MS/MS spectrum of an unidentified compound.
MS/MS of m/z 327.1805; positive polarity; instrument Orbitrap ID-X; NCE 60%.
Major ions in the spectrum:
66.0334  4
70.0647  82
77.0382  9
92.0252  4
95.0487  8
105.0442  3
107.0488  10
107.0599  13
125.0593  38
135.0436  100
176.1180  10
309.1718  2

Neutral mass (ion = [M+H]+): 327.1805 - 1.0073 = 326.1732 Da.
Only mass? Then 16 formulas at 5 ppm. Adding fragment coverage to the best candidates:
C17H26O6 +0.9 ppm, 59%
C11H27FN6S2 +2.9 ppm, 78%
C18H22N4O2 -3.2 ppm, 99%
C9H24FN8O2P -3.6 ppm, 51%
C10H24ClFN8O -4.1 ppm, 65%
Second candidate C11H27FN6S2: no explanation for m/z 107.0488. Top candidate C18H22N4O2: C7H7O+.
Formula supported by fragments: C18H22N4O2, -3.2 ppm, RDBE 10.
Fragment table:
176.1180 C10H14N3+, loss of C8H9NO2
135.0436 C8H7O2+, loss of C10H16N4; methylenedioxybenzyl or methoxybenzoyl
107.0599 C6H7N2+, loss of C12H16N2O2
107.0488 C7H7O+, loss of C11H16N4O
70.0647 C4H8N+, loss of C14H15N3O2; pyrrolinium (proline/pyrrolidine immonium)
In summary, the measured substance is COc1cccc(C(=O)NCc2nc(C)cc(N3CCCC3)n2)c1, of composition C18H22N4O2.
